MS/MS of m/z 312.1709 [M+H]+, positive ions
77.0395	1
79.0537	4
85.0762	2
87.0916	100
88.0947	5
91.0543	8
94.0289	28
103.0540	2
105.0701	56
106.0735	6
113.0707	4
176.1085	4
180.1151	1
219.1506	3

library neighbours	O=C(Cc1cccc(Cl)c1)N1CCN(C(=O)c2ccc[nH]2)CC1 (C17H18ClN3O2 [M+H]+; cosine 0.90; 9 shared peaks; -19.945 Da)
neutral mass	311.1634
formula	C18H21N3O2
groups	amide; benzene ring; piperazine
smiles	O=C(CCc1ccccc1)N1CCN(C(=O)c2ccc[nH]2)CC1
instrument	Bruker timsTOF Pro 2
collision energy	40 eV
ccs	163.5
